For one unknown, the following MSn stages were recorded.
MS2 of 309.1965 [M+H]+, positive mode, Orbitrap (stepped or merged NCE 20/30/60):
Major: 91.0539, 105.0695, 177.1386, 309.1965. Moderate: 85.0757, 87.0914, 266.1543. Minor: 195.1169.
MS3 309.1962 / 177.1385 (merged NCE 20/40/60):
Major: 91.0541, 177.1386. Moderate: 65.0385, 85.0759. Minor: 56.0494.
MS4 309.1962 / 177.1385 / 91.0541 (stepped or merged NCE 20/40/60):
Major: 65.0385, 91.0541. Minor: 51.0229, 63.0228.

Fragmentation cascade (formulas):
C20H25N2O+, minus C9H8O gives C11H17N2+, minus C4H10N2 gives C7H7+
1. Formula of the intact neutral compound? C20H24N2O
2. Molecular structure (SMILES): CC(C(=O)N1CCN(Cc2ccccc2)CC1)c1ccccc1
